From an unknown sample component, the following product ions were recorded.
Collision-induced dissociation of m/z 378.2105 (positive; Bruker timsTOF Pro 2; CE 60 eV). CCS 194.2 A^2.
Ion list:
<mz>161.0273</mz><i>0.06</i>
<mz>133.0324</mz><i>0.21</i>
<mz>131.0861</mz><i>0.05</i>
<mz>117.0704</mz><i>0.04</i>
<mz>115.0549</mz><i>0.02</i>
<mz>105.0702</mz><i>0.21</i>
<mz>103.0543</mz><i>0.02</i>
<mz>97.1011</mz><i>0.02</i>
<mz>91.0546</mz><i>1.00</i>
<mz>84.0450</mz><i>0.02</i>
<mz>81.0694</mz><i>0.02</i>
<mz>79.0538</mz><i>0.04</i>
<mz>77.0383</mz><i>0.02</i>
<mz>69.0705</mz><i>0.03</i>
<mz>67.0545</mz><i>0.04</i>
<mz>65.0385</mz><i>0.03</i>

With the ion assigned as [M+H]+, the free molecule has mass 378.2105 - 1.0073 = 377.2032.
Mass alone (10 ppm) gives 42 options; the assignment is C21H31NO3S, error +2.0 ppm, RDBE 7.
Breaking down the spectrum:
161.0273 C6H9O3S+, loss of C15H23N
133.0324 C5H9O2S+, loss of C16H23NO
131.0861 C10H11+, loss of C11H21NO3S
117.0704 C9H9+, loss of C12H23NO3S
105.0702 C8H9+, loss of C13H23NO3S
91.0546 C7H7+, loss of C14H25NO3S; benzyl/tropylium
79.0538 C6H7+, loss of C15H25NO3S
69.0705 C5H9+, loss of C16H23NO3S
67.0545 C5H7+, loss of C16H25NO3S
Each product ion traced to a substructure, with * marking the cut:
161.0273 *C(=O)CC1CCS(=O)(=O)C1
133.0324 *CC1CCS(=O)(=O)C1
117.0704 *CC(*)Cc1ccccc1
105.0702 *C(*)Cc1ccccc1
Verdict: C(C1CCCCC1)C(Cc1ccccc1)NC(=O)CC1CCS(=O)(=O)C1 (formula C21H31NO3S).
